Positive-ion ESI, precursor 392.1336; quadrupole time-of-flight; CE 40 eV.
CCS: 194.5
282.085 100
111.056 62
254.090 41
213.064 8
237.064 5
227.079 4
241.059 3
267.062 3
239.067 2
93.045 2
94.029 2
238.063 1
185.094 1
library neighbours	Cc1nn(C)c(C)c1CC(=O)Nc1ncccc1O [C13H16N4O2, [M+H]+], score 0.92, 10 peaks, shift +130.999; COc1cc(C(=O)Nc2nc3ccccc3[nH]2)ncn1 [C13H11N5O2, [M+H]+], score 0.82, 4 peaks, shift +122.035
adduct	[M+H]+
formula	C18H16F3N5O2
precursor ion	C18H17F3N5O2+
rdbe	12
groups	amide; pyridine; pyrazole; trifluoromethyl
smiles	Cc1nn(-c2ccc(C(F)(F)F)cn2)c(C)c1CC(=O)Nc1ncccc1O
name	2-{3,5-dimethyl-1-[5-(trifluoromethyl)pyridin-2-yl]-1H-pyrazol-4-yl}-N-(3-hydroxypyridin-2-yl)acetamide
